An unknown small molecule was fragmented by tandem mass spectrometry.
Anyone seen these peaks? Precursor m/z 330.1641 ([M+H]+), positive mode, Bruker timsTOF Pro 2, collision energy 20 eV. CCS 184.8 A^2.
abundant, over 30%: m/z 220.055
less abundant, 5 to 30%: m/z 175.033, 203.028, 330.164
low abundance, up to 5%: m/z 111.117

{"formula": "C18H23N3OS", "smiles": "c1(-c2cccnc2)nc(CC(=O)NC2(C)CCC(C)CC2)cs1"}
